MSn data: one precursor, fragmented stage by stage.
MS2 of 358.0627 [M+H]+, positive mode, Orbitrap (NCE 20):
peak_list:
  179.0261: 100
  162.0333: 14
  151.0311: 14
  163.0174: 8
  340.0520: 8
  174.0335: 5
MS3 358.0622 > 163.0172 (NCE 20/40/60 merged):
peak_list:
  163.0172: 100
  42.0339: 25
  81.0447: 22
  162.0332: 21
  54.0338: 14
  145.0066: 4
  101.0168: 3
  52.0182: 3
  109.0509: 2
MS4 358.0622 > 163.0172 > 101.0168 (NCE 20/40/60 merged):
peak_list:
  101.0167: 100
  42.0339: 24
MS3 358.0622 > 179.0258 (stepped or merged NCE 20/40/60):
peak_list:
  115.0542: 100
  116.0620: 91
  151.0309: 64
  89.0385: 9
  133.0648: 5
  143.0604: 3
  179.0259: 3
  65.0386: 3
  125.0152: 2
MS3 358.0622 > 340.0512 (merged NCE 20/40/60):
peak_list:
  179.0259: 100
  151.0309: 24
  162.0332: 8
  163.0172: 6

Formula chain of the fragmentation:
C14H17ClN3O4S+ -(C4H9N3O3S)-> C10H8ClO+
C14H17ClN3O4S+ -(H2O)-> C14H15ClN3O3S+
Which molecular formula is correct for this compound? C14H16ClN3O4S. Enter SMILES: Cn1cnc(S(=O)(=O)NCC(Cc2ccccc2Cl)C(=O)O)c1.
